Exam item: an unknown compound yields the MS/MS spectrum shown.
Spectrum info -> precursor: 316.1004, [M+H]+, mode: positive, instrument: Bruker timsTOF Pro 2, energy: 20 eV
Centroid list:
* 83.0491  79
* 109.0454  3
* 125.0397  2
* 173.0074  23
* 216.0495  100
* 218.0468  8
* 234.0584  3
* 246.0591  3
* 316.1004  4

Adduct [M+H]+ -> M = 316.1004 - 1.0073 = 315.0931 Da
formula_candidates=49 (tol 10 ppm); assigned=C14H18FNO4S; error=-3.0 ppm; rdbe=6
Interpreting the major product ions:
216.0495 C9H11FNO2S+, loss of C5H8O2
173.0074 C7H6FO2S+, loss of C7H13NO2
83.0491 C5H7O+, loss of C9H12FNO3S
Cleaved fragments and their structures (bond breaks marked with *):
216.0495 *CCN(*)S(=O)(=O)c1cccc(C)c1F
173.0074 *S(=O)(=O)c1cccc(C)c1F
83.0491 *CC1(*)CCOC1
Record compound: 6-(2-fluoro-3-methylbenzenesulfonyl)-2,9-dioxa-6-azaspiro[4.5]decane [C14H18FNO4S] Cc1cccc(S(=O)(=O)N2CCOCC23CCOC3)c1F
